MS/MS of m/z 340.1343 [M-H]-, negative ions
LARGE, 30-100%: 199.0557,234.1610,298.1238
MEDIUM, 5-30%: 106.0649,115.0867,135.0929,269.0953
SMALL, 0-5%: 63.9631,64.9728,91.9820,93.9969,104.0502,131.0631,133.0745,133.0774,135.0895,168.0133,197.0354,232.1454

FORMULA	C15H23N3O4S
FRAGMENTS	298.1238 C13H20N3O3S-, 269.0953 C12H17N2O3S-, 199.0557 C8H11N2O2S-, 115.0867 C5H11N2O-, 106.0649 C7H8N-, 93.9969 CH4NO2S-
NEUTRAL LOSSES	C2H2O (ketene) to 298.1238
SMILES	CNS(=O)(=O)c1cccc(CNC(=O)C(NC(C)=O)C(C)C)c1
NAME	2-acetamido-3-methyl-N-{[3-(methylsulfamoyl)phenyl]methyl}butanamide
INSTRUMENT	Bruker timsTOF Pro 2
COLLISION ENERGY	40 eV
CCS	175.3
